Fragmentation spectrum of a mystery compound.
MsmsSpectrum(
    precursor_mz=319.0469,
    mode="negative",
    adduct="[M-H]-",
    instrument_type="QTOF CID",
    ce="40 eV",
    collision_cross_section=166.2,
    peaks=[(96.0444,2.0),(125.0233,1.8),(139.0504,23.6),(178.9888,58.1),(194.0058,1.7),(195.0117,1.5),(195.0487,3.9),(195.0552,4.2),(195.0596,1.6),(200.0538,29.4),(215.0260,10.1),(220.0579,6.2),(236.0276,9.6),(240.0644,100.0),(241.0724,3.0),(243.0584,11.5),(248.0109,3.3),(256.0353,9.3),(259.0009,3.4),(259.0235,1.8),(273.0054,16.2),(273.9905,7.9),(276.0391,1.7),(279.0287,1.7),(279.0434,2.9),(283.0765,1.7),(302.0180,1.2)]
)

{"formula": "C13H12ClF3N2O2", "smiles": "NC(=O)C1CCCN1C(=O)c1ccc(Cl)c(C(F)(F)F)c1"}
